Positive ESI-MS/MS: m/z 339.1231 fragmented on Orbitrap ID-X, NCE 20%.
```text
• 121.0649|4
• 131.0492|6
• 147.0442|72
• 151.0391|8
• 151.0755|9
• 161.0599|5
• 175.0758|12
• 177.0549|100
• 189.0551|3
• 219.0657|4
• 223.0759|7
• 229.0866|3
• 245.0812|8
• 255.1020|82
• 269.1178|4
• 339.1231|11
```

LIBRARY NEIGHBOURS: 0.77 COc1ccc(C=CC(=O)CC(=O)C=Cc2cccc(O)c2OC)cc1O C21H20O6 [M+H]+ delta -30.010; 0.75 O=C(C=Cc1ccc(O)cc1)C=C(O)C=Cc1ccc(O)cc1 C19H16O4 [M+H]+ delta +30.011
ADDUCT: [M+H]+
NEUTRAL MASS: 338.1154
FORMULA: C20H18O5
DIAGNOSTIC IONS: 177.0549 = feruloyl acylium, 147.0442 = coumaroyl acylium
CLASS: Diarylheptanoids / Linear diarylheptanoids
NP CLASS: Shikimates and Phenylpropanoids / Diarylheptanoids
SMILES: COc1cc(C=CC(=O)CC(=O)C=Cc2ccc(O)cc2)ccc1O
NAME: Demethoxycurcumin
MAIN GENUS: Curcuma
